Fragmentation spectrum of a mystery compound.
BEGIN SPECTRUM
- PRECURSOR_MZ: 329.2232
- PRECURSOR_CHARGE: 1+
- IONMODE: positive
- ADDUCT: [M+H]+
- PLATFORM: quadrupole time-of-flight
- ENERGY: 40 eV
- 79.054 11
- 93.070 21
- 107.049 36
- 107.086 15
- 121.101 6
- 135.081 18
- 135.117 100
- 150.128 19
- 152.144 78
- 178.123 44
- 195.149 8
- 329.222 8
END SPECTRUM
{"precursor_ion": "C20H29N2O2+", "formula": "C20H28N2O2", "rdbe": "8", "groups": "phenol, urea, benzene ring", "smiles": "CC(Cc1ccc(O)cc1)NC(=O)N1CC2CC3CC(C2)CC1C3"}
